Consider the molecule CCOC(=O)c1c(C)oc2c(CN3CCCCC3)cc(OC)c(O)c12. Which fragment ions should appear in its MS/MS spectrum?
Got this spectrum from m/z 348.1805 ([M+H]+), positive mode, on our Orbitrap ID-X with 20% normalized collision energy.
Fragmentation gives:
low (<5%): 217.0502
mid (5-30%): 235.0600; 86.0960
high (>30%): 263.0913
